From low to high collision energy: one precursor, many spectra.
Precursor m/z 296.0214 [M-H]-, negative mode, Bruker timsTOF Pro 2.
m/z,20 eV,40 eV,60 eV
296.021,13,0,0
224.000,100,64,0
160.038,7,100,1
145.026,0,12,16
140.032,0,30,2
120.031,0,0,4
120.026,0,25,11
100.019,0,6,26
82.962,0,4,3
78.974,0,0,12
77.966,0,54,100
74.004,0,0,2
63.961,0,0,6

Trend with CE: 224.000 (C7H5F3NO2S-) dominant early, 77.966 (NO2S-) dominant late.
{"formula": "C10H10F3NO4S", "smiles": "O=C(O)CCNS(=O)(=O)c1ccccc1C(F)(F)F"}
